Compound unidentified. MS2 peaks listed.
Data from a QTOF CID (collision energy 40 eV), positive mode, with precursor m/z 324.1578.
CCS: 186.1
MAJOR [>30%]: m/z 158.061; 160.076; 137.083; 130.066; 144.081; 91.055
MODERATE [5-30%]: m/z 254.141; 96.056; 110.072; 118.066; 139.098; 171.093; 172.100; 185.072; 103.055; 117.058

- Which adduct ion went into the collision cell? [M+H]+
- What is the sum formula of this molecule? C16H17N7O
- Please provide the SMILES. Cc1cccc(-n2cc(C(=O)N3CCn4c(C)nnc4C3)nn2)c1
